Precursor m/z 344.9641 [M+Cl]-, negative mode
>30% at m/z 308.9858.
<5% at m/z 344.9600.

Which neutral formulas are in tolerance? C7H6F4O9 (-0.3 ppm), C10H12Cl2N2O3S (+0.4 ppm), C11H7ClF4N2S (-2.5 ppm), C8H8ClFN4O4S (+2.6 ppm); 44 CHNOPSFCl formulas within 5 ppm
What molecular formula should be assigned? C10H12Cl2N2O3S
Which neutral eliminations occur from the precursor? ClH (hydrogen chloride) to 308.9858
What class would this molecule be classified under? Benzenesulfonamides
Present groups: amide; sulfonamide; benzene ring; aryl chloride
Assigned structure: CN(C)S(=O)(=O)c1cc(NC(=O)CCl)ccc1Cl
Which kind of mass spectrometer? Orbitrap ID-X
Collision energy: NCE 15%
